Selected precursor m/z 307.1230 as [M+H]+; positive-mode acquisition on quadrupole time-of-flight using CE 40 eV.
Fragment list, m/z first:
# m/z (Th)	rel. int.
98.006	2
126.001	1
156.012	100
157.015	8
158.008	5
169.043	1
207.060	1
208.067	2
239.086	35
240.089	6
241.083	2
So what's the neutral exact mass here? 306.1150. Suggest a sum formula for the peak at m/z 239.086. C11H15N2O2S+. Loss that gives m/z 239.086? C3H4N2. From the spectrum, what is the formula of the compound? C14H18N4O2S. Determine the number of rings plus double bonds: 8. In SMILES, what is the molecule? COCc1nc(C(=O)N2CCCC2Cn2cccn2)cs1.
